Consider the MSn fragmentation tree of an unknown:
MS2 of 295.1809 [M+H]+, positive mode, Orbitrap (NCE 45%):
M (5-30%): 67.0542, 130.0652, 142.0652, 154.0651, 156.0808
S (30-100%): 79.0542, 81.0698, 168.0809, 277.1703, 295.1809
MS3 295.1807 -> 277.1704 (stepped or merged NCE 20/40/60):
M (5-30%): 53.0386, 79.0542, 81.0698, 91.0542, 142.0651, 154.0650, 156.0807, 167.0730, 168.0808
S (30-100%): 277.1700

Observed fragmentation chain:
C19H23N2O+ -(H2O)-> C19H21N2+
{"formula": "C19H22N2O", "class": "Cinchona alkaloids", "smiles": "C=CC1CN2CCC1CC2C(O)c1ccnc2ccccc12"}
